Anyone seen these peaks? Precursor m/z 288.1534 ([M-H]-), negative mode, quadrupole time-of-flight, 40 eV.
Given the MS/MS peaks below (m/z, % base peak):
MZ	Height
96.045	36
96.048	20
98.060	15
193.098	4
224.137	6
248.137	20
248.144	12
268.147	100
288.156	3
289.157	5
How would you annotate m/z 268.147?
C13H19FN3O2-
Determine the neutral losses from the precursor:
FH (hydrogen fluoride) to 268.147
Which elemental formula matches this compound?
C13H21F2N3O2
Structural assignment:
O=C1CCCC(C(=O)NC2CCN(CC(F)F)CC2)N1
